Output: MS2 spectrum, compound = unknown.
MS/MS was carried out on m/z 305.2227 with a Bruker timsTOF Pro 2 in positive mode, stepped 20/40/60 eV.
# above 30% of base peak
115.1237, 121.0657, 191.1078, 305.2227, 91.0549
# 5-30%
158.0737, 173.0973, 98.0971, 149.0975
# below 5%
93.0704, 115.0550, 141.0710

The [M+H]+ assignment implies a neutral mass of 305.2227 - 1.0073 = 304.2154 Da.
10 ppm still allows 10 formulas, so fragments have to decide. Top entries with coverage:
C18H28N2O2 +1.1 ppm, 99%
C13H29ClN6 +3.9 ppm, 40%
C11H25FN8O +6.2 ppm, 44%
C14H24N8 +10.0 ppm, 52%
C18H28N2O2 accounts for m/z 121.0657 as C8H9O+, something the runner-up C14H24N8 cannot do.
In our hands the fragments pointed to C18H28N2O2: +1.1 ppm, RDBE 6.
Reading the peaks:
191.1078 C12H15O2+, loss of C6H14N2
173.0973 C12H13O+, loss of C6H16N2O
158.0737 C11H10O+, loss of C7H19N2O
149.0975 C10H13O+, loss of C8H16N2O
121.0657 C8H9O+, loss of C10H20N2O
115.1237 C6H15N2+, loss of C12H14O2
98.0971 C6H12N+, loss of C12H17NO2
93.0704 C7H9+, loss of C11H20N2O2
91.0549 C7H7+, loss of C11H22N2O2; benzyl/tropylium
Confirmed: COc1ccccc1CC(C)CC(=O)N1CC(C)NC(C)C1 (C18H28N2O2).
